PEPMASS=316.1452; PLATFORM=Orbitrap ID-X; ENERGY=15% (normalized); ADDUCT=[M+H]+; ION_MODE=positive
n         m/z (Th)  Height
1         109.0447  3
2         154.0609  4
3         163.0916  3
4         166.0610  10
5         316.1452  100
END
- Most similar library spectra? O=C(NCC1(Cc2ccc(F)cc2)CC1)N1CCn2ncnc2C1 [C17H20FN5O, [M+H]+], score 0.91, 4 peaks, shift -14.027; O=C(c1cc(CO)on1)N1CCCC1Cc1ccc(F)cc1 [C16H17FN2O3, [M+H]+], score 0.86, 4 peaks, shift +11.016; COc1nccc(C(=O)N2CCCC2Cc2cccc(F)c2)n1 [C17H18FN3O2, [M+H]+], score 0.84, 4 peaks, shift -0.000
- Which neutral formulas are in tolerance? C17H18FN3O2 (-1.2 ppm), C9H20ClF2N7O (-2.1 ppm), C13H27Cl2NO3 (+3.6 ppm); 20 CHNOPSFCl formulas within 5 ppm
- Which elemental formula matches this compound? C17H18FN3O2
- What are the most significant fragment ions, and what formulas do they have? 166.0610 C7H8N3O2+; 154.0609 C6H8N3O2+; 109.0447 C7H6F+
- Anyone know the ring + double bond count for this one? 10
- Output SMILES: COc1cc(C(=O)N2CCCC2Cc2ccc(F)cc2)ncn1
